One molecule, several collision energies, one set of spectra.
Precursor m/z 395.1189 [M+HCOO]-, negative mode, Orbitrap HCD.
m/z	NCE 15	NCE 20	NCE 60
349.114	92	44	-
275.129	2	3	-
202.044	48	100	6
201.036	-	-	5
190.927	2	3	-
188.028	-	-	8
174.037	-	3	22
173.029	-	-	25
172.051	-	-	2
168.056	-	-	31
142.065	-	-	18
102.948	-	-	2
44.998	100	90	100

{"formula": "C19H18N4OS", "smiles": "Cc1ccc(CNC(=O)CSc2ccc(-c3ccncc3)nn2)cc1"}
